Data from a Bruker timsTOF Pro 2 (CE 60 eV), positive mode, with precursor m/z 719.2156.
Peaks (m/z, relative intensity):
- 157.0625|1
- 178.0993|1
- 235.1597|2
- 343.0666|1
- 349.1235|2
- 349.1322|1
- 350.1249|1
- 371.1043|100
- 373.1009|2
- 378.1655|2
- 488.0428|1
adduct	[2M+Na]+
neutral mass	348.1144
formula	C17H20N2O4S
smiles	COc1ccc(CC(=O)NC(C)c2cccc(S(N)(=O)=O)c2)cc1
